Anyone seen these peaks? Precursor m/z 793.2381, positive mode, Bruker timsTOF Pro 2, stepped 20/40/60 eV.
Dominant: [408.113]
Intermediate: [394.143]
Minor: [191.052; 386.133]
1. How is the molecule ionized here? [2M+Na]+
2. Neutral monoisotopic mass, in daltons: 385.1238
3. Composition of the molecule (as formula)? C20H17F2N3O3
